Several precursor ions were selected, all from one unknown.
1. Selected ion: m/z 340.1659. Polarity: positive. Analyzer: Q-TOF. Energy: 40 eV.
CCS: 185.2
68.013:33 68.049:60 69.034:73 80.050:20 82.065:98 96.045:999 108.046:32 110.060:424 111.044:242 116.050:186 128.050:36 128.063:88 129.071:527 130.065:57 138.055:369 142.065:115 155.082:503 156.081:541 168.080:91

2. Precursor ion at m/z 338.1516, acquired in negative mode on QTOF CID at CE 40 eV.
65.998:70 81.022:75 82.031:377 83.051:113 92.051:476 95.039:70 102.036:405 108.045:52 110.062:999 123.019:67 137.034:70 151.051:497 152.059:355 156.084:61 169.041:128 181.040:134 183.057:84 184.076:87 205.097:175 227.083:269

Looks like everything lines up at 339.1586 from 340.1659 as [M+H]+; 339.1589 from 338.1516 as [M-H]- neutral.
formula: C19H21N3O3
fragments: from the [M+H]+ precursor, 156.081 C11H10N+, 155.082 C7H11N2O2+, 129.071 C10H9+, 110.060 C6H8NO+, 96.045 C5H6NO+
smiles: C1COCCC1(NC(=O)c1c(CC)noc1C)c1cccc(C#N)c1
